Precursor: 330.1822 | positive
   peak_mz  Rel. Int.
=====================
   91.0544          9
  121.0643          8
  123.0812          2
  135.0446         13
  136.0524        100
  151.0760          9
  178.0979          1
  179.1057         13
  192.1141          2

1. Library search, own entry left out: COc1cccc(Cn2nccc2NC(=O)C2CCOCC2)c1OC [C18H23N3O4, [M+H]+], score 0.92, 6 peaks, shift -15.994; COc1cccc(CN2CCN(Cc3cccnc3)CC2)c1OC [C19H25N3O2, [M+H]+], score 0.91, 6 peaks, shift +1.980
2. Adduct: [M+H]+
3. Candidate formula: C18H23N3O3
4. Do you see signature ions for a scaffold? 91.0544 = benzyl/tropylium
5. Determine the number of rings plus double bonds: 9
6. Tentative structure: C1CN(c2ccc(NCc3cccc(OC)c3OC)nc2)CCO1
7. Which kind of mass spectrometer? Bruker timsTOF Pro 2
8. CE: 40 eV
9. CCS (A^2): 182.4
